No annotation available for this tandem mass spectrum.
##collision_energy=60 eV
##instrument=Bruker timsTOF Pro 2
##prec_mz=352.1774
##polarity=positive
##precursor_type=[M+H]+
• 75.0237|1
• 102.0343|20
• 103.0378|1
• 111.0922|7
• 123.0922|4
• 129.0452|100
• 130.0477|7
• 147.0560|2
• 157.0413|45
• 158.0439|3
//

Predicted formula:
C19H21N5O2
What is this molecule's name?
N-[(2R,3S)-2-(1,3,5-trimethyl-1H-pyrazol-4-yl)oxolan-3-yl]quinoxaline-6-carboxamide
Inferred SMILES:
Cc1nn(C)c(C)c1C1OCCC1NC(=O)c1ccc2nccnc2c1
